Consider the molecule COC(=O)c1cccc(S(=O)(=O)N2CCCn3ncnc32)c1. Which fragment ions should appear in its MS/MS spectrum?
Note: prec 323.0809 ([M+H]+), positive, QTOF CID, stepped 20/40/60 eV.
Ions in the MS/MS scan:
strong (>30%): 123.067 124.075 323.081
medium (5-30%): 70.040 82.040 96.056 97.064 109.051 291.055
weak (<5%): 84.056 199.098
Collision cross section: 168.4
